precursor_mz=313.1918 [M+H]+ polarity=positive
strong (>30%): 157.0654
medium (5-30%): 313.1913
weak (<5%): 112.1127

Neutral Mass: 312.1838
Formula: C19H24N2O2
Smiles: CC1CCN(CC(=O)NC(c2ccccc2)c2ccco2)CC1
Name: N-[(furan-2-yl)(phenyl)methyl]-2-(4-methylpiperidin-1-yl)acetamide
Instrument: Bruker timsTOF Pro 2
Collision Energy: 20 eV
Ccs: 182.3
